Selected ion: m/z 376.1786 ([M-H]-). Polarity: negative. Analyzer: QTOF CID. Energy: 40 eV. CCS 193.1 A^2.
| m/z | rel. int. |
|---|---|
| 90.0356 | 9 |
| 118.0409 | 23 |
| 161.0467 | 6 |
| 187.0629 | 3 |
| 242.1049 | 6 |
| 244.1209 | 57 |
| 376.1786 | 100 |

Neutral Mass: 377.1852
Precursor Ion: C21H22N5O2-
Fragments: 244.1209 C12H14N5O-, 118.0409 C6H4N3-, 90.0356 C6H4N-
Formula: C21H23N5O2
Rdbe: 13
Groups: amide, benzene ring, piperidine
Smiles: O=C(NC1CCN(C(=O)CCc2ccccc2)CC1)c1cccc2nn[nH]c12
